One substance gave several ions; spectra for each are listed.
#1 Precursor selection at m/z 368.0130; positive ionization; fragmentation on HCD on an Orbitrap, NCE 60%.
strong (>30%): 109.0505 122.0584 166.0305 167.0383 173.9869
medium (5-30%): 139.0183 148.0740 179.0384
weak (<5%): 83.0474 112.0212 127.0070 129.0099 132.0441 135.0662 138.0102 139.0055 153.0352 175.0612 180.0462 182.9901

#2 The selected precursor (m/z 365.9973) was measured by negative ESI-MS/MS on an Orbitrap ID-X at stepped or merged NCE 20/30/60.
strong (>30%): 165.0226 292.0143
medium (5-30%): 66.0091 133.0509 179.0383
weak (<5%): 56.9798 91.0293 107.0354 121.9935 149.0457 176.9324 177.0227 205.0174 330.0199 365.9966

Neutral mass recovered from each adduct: 367.0057 from 368.0130 as [M+H]+; 367.0046 from 365.9973 as [M-H]-.
formula	C14H11Cl2N5OS
fragments	from the [M+H]+ precursor, 179.0384 C7H7N4S+; 173.9869 C7H6Cl2N+; 167.0383 C6H7N4S+; 166.0305 C6H6N4S+; 138.0102 C7H5ClN+
smiles	Cc1cc(SCC(=O)Nc2c(Cl)cccc2Cl)n2cnnc2n1
